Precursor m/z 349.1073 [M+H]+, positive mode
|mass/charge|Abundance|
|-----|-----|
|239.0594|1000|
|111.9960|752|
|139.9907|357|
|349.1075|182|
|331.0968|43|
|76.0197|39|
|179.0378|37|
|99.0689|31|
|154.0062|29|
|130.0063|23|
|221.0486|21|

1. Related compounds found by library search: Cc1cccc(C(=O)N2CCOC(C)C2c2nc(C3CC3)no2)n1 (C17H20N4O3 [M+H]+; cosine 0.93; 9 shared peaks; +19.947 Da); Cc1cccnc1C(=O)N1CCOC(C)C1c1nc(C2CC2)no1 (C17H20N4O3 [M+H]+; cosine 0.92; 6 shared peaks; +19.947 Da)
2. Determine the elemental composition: C16H17ClN4O3
3. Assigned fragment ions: 239.0594 C11H12ClN2O2+, 139.9907 C6H3ClNO+, 111.9960 C5H3ClN+
4. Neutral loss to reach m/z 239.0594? C5H6N2O
5. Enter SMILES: C1(c2nc(C3CC3)no2)C(C)OCCN1C(=O)c1ccc(Cl)cn1
6. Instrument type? Bruker timsTOF Pro 2
7. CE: stepped 20/40/60 eV
8. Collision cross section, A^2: 178.9
